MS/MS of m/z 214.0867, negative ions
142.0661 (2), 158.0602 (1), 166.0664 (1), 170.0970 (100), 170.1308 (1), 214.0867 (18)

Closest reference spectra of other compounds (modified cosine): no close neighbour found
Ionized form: [M-H]-
What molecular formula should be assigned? C13H13NO2
Observed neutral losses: CO2 (carbon dioxide) to 170.0970
Can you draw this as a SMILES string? CCc1c(C)nc2ccccc2c1C(=O)O
Substance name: 3-ethyl-2-methylquinoline-4-carboxylic acid
Instrument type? Orbitrap ID-X
Which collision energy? merged NCE 15/20/60
